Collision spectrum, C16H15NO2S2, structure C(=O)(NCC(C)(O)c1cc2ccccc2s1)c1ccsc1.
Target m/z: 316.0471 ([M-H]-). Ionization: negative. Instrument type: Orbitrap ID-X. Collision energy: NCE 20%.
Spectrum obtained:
#mz | I(rel)
133.011 | 125
140.017 | 176
182.027 | 1000
